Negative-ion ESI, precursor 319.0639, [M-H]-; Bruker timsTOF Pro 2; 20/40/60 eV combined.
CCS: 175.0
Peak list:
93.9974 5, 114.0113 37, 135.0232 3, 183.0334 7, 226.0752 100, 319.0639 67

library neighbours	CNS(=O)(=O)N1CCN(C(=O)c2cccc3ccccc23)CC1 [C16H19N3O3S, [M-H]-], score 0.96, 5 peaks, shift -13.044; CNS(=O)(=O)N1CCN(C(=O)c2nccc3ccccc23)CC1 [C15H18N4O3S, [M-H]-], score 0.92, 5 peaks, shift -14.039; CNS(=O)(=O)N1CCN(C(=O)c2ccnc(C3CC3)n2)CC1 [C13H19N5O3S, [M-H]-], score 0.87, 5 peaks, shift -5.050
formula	C11H17ClN4O3S
fragments	226.0752 C10H13ClN3O-; 183.0334 C8H8ClN2O-; 135.0232 C3H7N2O2S-; 114.0113 C5H5ClN-; 93.9974 CH4NO2S-
smiles	CNS(=O)(=O)N1CCN(C(=O)c2cc(Cl)cn2C)CC1
